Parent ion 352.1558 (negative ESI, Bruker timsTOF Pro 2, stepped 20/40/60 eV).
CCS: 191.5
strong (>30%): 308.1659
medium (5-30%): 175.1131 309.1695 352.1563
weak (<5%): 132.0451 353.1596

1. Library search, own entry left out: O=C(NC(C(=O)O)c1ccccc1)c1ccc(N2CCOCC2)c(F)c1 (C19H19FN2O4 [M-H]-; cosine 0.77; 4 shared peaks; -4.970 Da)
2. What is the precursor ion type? [M-H]-
3. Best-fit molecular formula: C21H23NO4
4. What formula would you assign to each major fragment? 308.1659 C20H22NO2-; 175.1131 C12H15O-; 132.0451 C8H6NO-
5. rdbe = 11
6. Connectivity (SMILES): Cc1ccc(C2(C(=O)Nc3cccc(CC(=O)O)c3)CCOCC2)cc1
7. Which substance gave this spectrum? 2-{3-[4-(4-methylphenyl)oxane-4-amido]phenyl}acetic acid
